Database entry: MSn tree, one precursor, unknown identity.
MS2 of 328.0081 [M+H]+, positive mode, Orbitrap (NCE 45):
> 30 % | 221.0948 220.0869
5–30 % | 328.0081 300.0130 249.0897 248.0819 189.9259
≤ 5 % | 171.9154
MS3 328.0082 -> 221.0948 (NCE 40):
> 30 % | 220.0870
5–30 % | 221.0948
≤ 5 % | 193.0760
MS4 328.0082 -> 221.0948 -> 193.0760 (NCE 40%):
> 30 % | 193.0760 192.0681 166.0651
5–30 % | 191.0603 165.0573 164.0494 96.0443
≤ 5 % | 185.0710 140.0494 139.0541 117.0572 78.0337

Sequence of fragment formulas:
C15H11BrN3O+ -(CBrO)-> C14H11N3+ -(CH2N)-> C13H9N2+
Predicted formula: C15H10BrN3O
Chemical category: Indoles
Structure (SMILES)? O=C1Cc2c([nH]c3ccc(Br)cc23)-c2ncccc2N1
Assigned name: 1-Azakenpaullone
